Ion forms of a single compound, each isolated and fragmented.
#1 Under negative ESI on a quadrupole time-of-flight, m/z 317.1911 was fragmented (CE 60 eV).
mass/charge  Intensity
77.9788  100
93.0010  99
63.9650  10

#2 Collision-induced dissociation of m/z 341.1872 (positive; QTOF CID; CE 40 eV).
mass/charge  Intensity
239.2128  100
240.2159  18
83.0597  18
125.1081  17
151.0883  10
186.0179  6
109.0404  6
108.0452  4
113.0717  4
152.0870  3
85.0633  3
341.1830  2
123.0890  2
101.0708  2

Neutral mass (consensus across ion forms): 318.1984 from 317.1911 as [M-H]-, 318.1980 from 341.1872 as [M+Na]+
formula: C15H30N2O3S
fragments: from the [M-H]- precursor, 93.0010 C2H5O2S-; 77.9788 CH2O2S-
smiles: CC(C)CCC1CCCCN1C(=O)NC(C)CS(C)(=O)=O
name: N-(1-methanesulfonylpropan-2-yl)-2-(3-methylbutyl)piperidine-1-carboxamide
